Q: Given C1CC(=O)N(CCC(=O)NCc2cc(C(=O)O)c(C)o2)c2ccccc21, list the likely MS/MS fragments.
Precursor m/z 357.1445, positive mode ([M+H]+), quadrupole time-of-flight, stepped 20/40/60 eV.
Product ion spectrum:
117.0579  8
121.0292  44
132.0817  71
139.0398  100
148.0764  10
160.0766  68
202.0870  92
339.1344  11
CCS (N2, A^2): 189.3
